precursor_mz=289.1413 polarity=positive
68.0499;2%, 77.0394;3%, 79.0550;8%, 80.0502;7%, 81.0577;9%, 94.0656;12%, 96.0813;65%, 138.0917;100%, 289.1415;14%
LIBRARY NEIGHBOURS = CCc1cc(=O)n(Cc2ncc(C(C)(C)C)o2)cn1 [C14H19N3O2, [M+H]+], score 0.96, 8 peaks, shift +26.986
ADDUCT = [M+H]+
CANDIDATE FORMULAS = C7H22Cl2N8 (-1.5 ppm), C13H16N6O2 (+1.9 ppm), C8H17ClN10 (+4.9 ppm), C18H18F2O (+5.0 ppm), C12H20N2O6 (+6.5 ppm); 28 CHNOPSFCl formulas within 10 ppm
FORMULA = C13H16N6O2
GROUPS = pyrimidine
SMILES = C(C)(C)(C)c1cnc(Cn2cnc3c(nnn3C)c2=O)o1
INSTRUMENT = Bruker timsTOF Pro 2
COLLISION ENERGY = 20/40/60 eV combined
CCS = 173.1
